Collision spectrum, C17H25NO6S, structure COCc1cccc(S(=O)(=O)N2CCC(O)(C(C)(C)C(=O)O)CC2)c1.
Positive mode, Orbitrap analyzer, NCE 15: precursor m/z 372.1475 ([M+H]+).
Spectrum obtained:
m/z  abundance  annotation
214.0530  5  C9H12NO3S+
294.1157  6  C15H20NO3S+
308.1313  100  C16H22NO3S+
322.1104  3  C16H20NO4S+
354.1362  11  C17H24NO5S+
372.1463  2  C17H26NO6S+
